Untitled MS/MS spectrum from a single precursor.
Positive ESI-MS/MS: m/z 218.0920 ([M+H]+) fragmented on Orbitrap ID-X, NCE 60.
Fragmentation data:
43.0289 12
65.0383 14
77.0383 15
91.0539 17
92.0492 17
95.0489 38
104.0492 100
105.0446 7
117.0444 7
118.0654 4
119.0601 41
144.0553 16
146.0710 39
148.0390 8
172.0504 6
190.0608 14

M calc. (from [M+H]+): 218.0920 - 1.0073 = 217.0847 Da
With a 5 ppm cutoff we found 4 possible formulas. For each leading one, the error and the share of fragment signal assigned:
C11H11N3O2 -1.9 ppm, 99%
C6H12ClN7 +2.1 ppm, 18%
C6H11F4N3O +4.1 ppm, 14%
The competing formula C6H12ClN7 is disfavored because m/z 146.0710, explained by C11H11N3O2 as C8H8N3+, is not a subformula ion of it.
In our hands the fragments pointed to C11H11N3O2: -1.9 ppm, RDBE 8.
Formulas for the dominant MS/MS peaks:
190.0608 C9H8N3O2+, loss of ethylene (C2H4)
172.0504 C9H6N3O+, loss of C2H6O
146.0710 C8H8N3+, loss of C3H4O2
144.0553 C8H6N3+, loss of C3H6O2
95.0489 C6H7O+, loss of C5H5N3O
77.0383 C6H5+, loss of C5H7N3O2; phenyl
Substructure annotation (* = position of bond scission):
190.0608 *n1cnnc1-c1ccc(C(=O)O)cc1
172.0504 *C(=O)c1ccc(-c2nncn2*)cc1
146.0710 *c1ccc(-c2nncn2*)cc1
144.0553 *c1ccc(-c2nncn2*)cc1
Identified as CCn1cnnc1-c1ccc(C(=O)O)cc1 (molecular formula C11H11N3O2).
